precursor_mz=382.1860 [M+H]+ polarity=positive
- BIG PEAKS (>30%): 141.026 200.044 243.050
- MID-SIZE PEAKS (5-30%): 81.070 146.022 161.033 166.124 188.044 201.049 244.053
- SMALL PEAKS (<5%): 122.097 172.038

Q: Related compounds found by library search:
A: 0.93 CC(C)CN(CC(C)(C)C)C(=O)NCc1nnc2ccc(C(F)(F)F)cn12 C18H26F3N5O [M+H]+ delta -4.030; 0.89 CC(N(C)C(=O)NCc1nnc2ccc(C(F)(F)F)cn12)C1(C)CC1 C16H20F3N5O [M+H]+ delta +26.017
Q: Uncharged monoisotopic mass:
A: 381.1776
Q: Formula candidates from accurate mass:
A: C15H32ClN5S2 (-0.1 ppm), C17H27ClF3N3O (-2.0 ppm), C18H22F3N5O (+2.8 ppm), C20H28FNO3S (+3.5 ppm); 61 CHNOPSFCl formulas within 10 ppm
Q: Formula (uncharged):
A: C18H22F3N5O
Q: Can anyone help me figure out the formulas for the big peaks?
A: 243.050 C9H6F3N4O+; 200.044 C8H5F3N3+; 188.044 C7H5F3N3+; 166.124 C10H16NO+; 81.070 C6H9+
Q: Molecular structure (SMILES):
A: C1CCCC2(C1)CCCN2C(=O)NCc1nnc2ccc(C(F)(F)F)cn12
Q: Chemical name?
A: N-{[6-(trifluoromethyl)-[1,2,4]triazolo[4,3-a]pyridin-3-yl]methyl}-1-azaspiro[4.5]decane-1-carboxamide
Q: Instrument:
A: Bruker timsTOF Pro 2
Q: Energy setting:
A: 60 eV
Q: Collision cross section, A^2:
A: 187.9
